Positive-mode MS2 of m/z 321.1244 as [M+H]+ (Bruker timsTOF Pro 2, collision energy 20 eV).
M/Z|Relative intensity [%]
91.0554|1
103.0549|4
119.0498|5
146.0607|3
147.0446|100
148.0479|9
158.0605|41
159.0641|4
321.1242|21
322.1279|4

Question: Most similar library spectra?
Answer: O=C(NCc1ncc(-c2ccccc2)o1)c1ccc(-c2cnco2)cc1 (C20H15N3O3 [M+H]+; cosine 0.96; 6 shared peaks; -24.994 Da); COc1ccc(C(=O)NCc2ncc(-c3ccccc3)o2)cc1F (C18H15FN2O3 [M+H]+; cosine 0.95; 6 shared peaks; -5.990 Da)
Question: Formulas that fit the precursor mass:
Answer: C12H21F4O3P (+2.1 ppm), C18H21ClO3 (-2.5 ppm), C19H16N2O3 (+3.2 ppm), C14H22FO5P (-5.5 ppm), C19H19ClF2 (+8.7 ppm); 58 CHNOPSFCl formulas within 10 ppm
Question: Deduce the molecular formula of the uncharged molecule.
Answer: C19H16N2O3
Question: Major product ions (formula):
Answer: 158.0605 C10H8NO+; 147.0446 C9H7O2+; 119.0498 C8H7O+; 103.0549 C8H7+
Question: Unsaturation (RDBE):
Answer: 13
Question: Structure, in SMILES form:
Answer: c12cc(C(=O)NCc3ncc(-c4ccccc4)o3)ccc1COC2
